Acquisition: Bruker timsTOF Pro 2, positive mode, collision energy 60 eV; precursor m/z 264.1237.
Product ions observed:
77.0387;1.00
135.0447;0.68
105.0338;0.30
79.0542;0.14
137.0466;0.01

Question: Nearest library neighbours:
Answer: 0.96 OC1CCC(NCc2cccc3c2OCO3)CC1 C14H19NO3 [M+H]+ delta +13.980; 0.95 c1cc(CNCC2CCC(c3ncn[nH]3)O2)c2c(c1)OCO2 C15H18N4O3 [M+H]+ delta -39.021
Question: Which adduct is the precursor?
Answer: [M+H]+
Question: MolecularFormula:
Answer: C14H17NO4
Question: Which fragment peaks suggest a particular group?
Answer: 135.0447 = methylenedioxybenzyl or methoxybenzoyl; 77.0387 = phenyl
Question: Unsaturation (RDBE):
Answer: 7
Question: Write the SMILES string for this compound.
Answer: CN(Cc1ccc2c(c1)OCO2)C(=O)C1CCCO1
